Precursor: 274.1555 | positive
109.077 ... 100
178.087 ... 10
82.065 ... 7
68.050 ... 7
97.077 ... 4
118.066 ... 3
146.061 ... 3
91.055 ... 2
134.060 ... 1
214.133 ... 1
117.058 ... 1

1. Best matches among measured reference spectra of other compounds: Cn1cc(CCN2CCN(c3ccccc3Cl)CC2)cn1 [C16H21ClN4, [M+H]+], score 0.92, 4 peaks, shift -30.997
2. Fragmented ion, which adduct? [M+H]+
3. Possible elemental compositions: C7H21ClFN7O (+0.8 ppm), C15H19N3O2 (+1.8 ppm), C12H20FN3O3 (-2.4 ppm), C10H19F4N3O (+6.6 ppm), C8H16FN9O (+7.5 ppm); 12 CHNOPSFCl formulas within 10 ppm
4. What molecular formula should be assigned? C15H19N3O2
5. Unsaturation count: 8
6. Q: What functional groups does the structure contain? ester, methoxy, aniline nitrogen, benzene ring, pyrazole
7. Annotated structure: c1cc(NCc2cn(C)nc2C)cc(C(=O)OC)c1C
8. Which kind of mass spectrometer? Bruker timsTOF Pro 2
9. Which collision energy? 40 eV
10. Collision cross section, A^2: 164.3
